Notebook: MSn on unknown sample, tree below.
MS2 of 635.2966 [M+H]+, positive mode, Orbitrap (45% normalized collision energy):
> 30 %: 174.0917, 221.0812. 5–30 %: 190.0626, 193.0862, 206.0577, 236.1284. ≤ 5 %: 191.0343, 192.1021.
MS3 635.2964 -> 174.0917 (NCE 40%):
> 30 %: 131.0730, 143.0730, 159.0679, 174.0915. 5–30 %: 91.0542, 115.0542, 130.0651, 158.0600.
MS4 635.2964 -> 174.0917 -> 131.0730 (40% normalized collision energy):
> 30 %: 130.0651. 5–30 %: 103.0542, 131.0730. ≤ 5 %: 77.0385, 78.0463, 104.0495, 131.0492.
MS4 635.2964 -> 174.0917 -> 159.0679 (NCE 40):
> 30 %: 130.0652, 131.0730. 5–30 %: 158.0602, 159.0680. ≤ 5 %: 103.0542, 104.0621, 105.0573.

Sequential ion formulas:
C35H43N2O9+ -(C24H31NO8)-> C11H12NO+ -(C2H3O)-> C9H9N+
C35H43N2O9+ -(C24H31NO8)-> C11H12NO+ -(CH3)-> C10H9NO+
- Anyone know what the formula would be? C35H42N2O9
- Class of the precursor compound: Alkaloids and derivatives / Yohimbine alkaloids
- Natural-product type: Alkaloids / Tryptophan alkaloids
- Putative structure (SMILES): COC(=O)C1C2CC3c4[nH]c5cc(OC)ccc5c4CCN3CC2CC(OC(=O)C=Cc2cc(OC)c(OC)c(OC)c2)C1OC
- Exam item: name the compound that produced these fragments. rescinnamine
